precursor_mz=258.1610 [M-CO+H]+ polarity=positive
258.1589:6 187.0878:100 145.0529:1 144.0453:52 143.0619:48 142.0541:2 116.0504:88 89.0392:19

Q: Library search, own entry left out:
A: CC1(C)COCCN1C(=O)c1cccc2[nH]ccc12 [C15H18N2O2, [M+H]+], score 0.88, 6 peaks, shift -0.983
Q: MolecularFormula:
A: C16H19N3O2
Q: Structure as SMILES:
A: CC(C)C1C(=O)NCCN1C(=O)c1cccc2cc[nH]c12
Q: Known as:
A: 4-(1H-indole-7-carbonyl)-3-(propan-2-yl)piperazin-2-one
Q: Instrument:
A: Bruker timsTOF Pro 2
Q: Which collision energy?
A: stepped 20/40/60 eV
Q: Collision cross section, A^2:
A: 164.2
